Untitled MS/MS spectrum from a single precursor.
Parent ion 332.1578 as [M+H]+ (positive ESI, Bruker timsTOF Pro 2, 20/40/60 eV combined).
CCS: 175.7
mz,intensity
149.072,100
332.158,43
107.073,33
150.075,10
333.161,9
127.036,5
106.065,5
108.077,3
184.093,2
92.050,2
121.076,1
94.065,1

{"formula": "C18H19F2N3O", "smiles": "Cc1ccc(CNC(=O)N(Cc2ccc(F)cc2F)C2CC2)cn1", "name": "1-cyclopropyl-1-[(2,4-difluorophenyl)methyl]-3-[(6-methylpyridin-3-yl)methyl]urea"}
